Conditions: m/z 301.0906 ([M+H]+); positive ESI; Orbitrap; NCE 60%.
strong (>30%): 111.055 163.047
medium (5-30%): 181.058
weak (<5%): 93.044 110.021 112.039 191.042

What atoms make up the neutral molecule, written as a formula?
C12H11F3N4O2
Which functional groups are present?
amide; phenol; pyridine; pyrazole; trifluoromethyl
Molecular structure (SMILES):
C(C(=O)Nc1ncccc1O)c1ccn(CC(F)(F)F)n1
